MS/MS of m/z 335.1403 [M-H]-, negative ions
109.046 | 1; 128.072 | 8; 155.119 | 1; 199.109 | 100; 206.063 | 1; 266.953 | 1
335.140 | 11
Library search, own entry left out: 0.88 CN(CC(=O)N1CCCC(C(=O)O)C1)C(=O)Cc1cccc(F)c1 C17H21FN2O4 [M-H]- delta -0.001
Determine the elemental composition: C17H21FN2O4
Any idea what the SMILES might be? CN(CC(=O)N1CCCC(C(=O)O)C1)C(=O)Cc1ccccc1F
Which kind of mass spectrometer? Orbitrap ID-X
Which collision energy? NCE 20
